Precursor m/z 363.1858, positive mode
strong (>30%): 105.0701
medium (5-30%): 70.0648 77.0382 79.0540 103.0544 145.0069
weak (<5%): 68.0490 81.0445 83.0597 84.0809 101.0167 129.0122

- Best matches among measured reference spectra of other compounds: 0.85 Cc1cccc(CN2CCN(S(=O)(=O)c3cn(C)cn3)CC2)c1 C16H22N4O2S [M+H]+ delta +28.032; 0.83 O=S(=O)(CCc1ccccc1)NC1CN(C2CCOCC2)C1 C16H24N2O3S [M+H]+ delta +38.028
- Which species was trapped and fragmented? [M+H]+
- Possible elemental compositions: C14H29ClF2N2O4 (+0.4 ppm), C18H26N4O2S (+2.4 ppm), C23H23FN2O (-2.5 ppm), C12H29Cl2FN6O (+5.9 ppm), C15H28Cl2N6 (+9.0 ppm); 59 CHNOPSFCl formulas within 10 ppm
- Molecular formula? C18H26N4O2S
- Signature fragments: 77.0382 = phenyl, 70.0648 = pyrrolinium (proline/pyrrolidine immonium)
- Structure, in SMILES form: CCN(C1CCN(C(C)c2ccccc2)C1)S(=O)(=O)c1cn(C)cn1
- Name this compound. N-ethyl-1-methyl-N-[1-(1-phenylethyl)pyrrolidin-3-yl]-1H-imidazole-4-sulfonamide
- Instrument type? Bruker timsTOF Pro 2
- Which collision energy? 60 eV
- Collision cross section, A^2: 182.6
